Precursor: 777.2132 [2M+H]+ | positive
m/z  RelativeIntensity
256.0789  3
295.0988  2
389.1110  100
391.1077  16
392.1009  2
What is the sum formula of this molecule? C18H20N4O2S2. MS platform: Bruker timsTOF Pro 2. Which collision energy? 20/40/60 eV combined. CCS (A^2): 276.6.
